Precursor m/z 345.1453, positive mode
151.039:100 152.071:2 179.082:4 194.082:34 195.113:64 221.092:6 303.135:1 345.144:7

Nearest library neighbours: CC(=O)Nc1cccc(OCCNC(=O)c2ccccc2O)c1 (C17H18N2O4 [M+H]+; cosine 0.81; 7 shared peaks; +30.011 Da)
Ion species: [M+H]+
Which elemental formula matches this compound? C18H20N2O5
Fragment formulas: 221.092 C11H13N2O3+, 195.113 C10H15N2O2+, 194.082 C10H12NO3+, 179.082 C9H11N2O2+, 151.039 C8H7O3+
Structural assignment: c1(OC)ccc(C(=O)NCCOc2cccc(NC(C)=O)c2)c(O)c1
Name: N-[2-(3-acetamidophenoxy)ethyl]-2-hydroxy-4-methoxybenzamide
MS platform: Bruker timsTOF Pro 2
Collision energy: 20 eV
CCS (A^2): 175.3
